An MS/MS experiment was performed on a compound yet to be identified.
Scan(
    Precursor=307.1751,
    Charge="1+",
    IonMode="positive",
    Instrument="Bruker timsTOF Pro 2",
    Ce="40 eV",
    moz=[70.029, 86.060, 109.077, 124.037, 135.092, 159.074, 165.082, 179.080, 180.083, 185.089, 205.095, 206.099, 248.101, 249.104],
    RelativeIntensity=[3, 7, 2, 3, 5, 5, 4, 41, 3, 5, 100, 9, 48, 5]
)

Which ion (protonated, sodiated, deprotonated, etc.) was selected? [M+H]+
exact_mass_neutral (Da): 306.1667
Identify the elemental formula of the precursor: C13H22F3N4O+
Major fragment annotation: 248.101 C10H13F3N3O+, 205.095 C9H12F3N2+, 179.080 C7H10F3N2+, 165.082 C9H10FN2+, 135.092 C8H11N2+, 86.060 C4H8NO+
Fragment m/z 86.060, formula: C4H8NO+
Determine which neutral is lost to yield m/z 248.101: C3H9N
Give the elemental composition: C13H21F3N4O
Rings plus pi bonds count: 4
Which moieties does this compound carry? urea, pyrazole, trifluoromethyl
Candidate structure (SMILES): CCN(C)C(=O)NC(C)c1c(C)nn(CC(F)(F)F)c1C
Can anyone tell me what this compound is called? 1-{1-[3,5-dimethyl-1-(2,2,2-trifluoroethyl)-1H-pyrazol-4-yl]ethyl}-3-ethyl-3-methylurea
